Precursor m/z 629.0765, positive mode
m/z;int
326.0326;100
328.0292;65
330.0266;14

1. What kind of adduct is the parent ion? [2M+Na]+
2. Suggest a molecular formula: C13H15Cl2NO3
3. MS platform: Bruker timsTOF Pro 2
4. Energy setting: 20/40/60 eV combined
5. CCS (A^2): 224.0
